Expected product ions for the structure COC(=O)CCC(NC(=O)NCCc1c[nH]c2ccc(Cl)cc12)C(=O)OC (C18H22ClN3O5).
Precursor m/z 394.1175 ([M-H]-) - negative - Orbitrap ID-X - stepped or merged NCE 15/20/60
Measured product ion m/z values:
S (over 30%): m/z 99.0192, 153.0293, 185.0553, 188.0814, 41.9980, 219.0314, 362.0889, 330.0629, 111.0191
M (5 to 30%): m/z 356.1052, 276.0525, 288.0527, 82.0291, 193.0522, 199.0320
